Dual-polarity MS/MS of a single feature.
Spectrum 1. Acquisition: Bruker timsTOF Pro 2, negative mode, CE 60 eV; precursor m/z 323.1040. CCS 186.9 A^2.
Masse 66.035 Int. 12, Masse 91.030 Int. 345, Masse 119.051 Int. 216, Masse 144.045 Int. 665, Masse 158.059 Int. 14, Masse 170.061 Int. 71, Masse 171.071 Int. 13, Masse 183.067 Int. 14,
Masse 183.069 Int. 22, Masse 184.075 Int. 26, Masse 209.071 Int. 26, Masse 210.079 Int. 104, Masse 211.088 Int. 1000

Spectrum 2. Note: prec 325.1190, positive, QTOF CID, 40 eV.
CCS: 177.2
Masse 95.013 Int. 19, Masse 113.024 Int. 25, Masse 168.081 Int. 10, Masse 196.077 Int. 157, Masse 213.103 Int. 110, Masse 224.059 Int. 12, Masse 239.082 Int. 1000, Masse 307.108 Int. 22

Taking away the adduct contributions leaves 324.1113 from 323.1040 as [M-H]-; 324.1117 from 325.1190 as [M+H]+.
Which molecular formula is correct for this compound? C18H16N2O4
Interpreted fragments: from the [M+H]+ precursor, 239.082 C14H11N2O2+, 213.103 C13H13N2O+, 196.077 C13H10NO+
What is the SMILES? c1(NC(=O)C2(C(=O)O)CC2)cccc(-c2ccc3c(c2)CCO3)n1
